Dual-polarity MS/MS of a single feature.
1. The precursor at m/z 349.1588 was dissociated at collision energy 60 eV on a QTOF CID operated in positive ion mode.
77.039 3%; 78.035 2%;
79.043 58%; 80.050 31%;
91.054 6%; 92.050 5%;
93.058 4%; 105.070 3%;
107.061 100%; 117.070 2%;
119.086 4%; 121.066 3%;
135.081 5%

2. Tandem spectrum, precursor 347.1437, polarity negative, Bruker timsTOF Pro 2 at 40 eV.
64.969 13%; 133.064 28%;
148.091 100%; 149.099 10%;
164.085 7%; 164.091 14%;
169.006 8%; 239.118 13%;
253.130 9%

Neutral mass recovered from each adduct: 348.1515 from 349.1588 as [M+H]+, 348.1510 from 347.1437 as [M-H]-.
Question: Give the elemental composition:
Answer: C18H24N2O3S
Question: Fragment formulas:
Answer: from the [M-H]- precursor, 169.006 C6H5N2O2S-; 148.091 C10H12O-; 133.064 C9H9O-; 64.969 HO2S-
Question: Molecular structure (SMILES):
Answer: O=S(=O)(NCc1cccnc1)c1cc(C(C)C)c(OCC)cc1C
Question: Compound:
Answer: 4-ethoxy-2-methyl-5-(propan-2-yl)-N-[(pyridin-3-yl)methyl]benzene-1-sulfonamide
